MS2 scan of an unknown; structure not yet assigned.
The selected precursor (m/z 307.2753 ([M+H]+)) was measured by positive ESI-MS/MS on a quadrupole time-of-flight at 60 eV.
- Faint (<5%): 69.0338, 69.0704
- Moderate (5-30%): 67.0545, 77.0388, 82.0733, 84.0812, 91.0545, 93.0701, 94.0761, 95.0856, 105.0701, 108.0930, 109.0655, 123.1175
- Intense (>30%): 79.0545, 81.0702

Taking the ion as [M+H]+, the neutral mass is 307.2753 - 1.0073 = 306.2680 Da.
Formula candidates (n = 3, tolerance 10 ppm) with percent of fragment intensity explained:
C16H35FN2O2 -0.8 ppm, 0%
C19H34N2O +3.0 ppm, 96%
C12H31FN8 +8.0 ppm, 9%
C12H31FN8 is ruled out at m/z 109.0655, a fragment that C19H34N2O explains as C7H9O+.
Final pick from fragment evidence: C19H34N2O, at +3.0 ppm, RDBE 4.
Top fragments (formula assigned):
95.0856 C7H11+, loss of C12H24N2O
93.0701 C7H9+, loss of C12H26N2O
84.0812 C5H10N+, loss of C14H25NO; tetrahydropyridinium (piperidine type)
81.0702 C6H9+, loss of C13H26N2O
79.0545 C6H7+, loss of C13H28N2O
Best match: 2,2-dimethyl-3-(2-methylprop-1-en-1-yl)-N-(2,2,6,6-tetramethylpiperidin-4-yl)cyclopropane-1-carboxamide (C19H34N2O), SMILES C(=C(C)C)C1C(C(=O)NC2CC(C)(C)NC(C)(C)C2)C1(C)C
